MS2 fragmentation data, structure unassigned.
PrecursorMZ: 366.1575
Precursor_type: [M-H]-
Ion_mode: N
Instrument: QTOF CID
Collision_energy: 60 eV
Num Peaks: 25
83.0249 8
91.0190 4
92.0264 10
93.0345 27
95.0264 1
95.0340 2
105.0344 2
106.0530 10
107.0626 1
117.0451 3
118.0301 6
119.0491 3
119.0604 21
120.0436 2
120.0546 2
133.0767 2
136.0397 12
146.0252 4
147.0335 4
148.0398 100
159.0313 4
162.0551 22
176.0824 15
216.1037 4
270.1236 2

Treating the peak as [M-H]- leaves a neutral of 366.1575 + 1.0073 = 367.1648 Da.
Candidate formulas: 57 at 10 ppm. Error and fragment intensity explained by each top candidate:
C19H21N5O3 +0.9 ppm, 100%
C16H22FN5O4 -2.2 ppm, 100%
C14H22ClN9O +3.2 ppm, 99%
C17H26N3O4P -3.6 ppm, 100%
Equal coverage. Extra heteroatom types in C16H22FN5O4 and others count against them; C19H21N5O3 stands (+0.9 ppm, RDBE 12).
The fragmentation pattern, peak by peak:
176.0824 C9H10N3O-, loss of C10H10N2O2
162.0551 C9H8NO2-, loss of C10H12N4O
148.0398 C8H6NO2-, loss of C11H14N4O
136.0397 C7H6NO2-, loss of C12H14N4O
119.0604 C7H7N2-, loss of C12H13N3O3
118.0301 C7H4NO-, loss of C12H16N4O2
93.0345 C6H5O-, loss of C13H15N5O2
92.0264 C4H2N3-, loss of C15H18N2O3
83.0249 C3H3N2O-, loss of C16H17N3O2
Compound: Cc1nc(COc2cccc(C(=O)N3CCCCC3c3cn[nH]c3)c2)no1; Formula: C19H21N5O3
The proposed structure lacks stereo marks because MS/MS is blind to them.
